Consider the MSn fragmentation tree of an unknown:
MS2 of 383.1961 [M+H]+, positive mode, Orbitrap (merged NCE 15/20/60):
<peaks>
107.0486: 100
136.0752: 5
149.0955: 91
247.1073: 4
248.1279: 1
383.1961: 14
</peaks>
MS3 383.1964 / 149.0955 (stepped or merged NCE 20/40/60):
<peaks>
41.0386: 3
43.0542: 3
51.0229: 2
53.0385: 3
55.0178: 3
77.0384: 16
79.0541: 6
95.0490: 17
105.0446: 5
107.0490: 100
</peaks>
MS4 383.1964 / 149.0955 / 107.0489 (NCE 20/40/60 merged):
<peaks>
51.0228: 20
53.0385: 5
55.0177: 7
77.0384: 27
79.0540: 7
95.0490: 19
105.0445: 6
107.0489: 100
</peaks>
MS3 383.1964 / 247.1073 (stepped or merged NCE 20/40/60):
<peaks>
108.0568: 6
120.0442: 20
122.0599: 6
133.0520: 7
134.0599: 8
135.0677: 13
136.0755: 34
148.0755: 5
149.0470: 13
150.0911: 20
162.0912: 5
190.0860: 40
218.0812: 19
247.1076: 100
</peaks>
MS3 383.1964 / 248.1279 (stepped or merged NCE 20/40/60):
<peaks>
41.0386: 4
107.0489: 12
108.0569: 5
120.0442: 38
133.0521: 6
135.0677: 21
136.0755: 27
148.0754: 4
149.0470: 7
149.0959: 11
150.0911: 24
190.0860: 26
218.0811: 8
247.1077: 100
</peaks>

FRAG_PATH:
C22H27N2O4+, minus C12H14N2O3 gives C10H13O+, minus C3H6 gives C7H7O+
C22H27N2O4+, minus C9H12O gives C13H15N2O3+
C22H27N2O4+, minus C8H9NO gives C14H18NO3+
Which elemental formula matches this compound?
C22H26N2O4
Elucidated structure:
CCCOc1ccc(CNC(=O)C2CC(=O)N(c3ccc(OC)cc3)C2)cc1
